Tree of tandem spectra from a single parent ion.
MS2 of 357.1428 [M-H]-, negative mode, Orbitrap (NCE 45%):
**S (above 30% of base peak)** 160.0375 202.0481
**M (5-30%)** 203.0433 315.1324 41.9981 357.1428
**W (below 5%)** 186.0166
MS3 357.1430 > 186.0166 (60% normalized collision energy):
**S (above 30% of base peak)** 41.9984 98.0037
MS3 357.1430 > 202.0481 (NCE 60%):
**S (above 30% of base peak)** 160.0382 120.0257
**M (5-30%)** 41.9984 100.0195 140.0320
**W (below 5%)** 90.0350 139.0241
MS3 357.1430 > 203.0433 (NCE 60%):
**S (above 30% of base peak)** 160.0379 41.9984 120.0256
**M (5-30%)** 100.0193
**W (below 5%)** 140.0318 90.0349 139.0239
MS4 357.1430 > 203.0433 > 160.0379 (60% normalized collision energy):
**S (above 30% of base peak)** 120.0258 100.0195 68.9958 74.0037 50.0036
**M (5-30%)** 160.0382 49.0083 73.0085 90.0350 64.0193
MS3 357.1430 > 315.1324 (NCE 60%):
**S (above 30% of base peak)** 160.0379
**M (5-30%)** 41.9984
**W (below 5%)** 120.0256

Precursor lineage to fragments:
C17H20F3N2O3- -(C8H13NO2)-> C9H7F3NO-
C17H20F3N2O3- -(C9H14O2)-> C8H6F3N2O- -(CHNO)-> C7H5F3N-
C17H20F3N2O3- -(C2H2O)-> C15H18F3N2O2-
Composition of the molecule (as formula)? C17H21F3N2O3
Top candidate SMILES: CC(=O)Nc1cc(C(=O)NC2CCC(CO)CC2)cc(C(F)(F)F)c1
